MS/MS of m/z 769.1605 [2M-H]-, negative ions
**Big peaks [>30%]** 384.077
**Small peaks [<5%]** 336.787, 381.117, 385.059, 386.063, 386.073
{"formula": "C18H21Cl2NO4", "fragments": "384.077 C18H20Cl2NO4-", "rdbe": "8", "instrument": "Bruker timsTOF Pro 2", "collision_energy": "20 eV", "ccs": "268.8"}
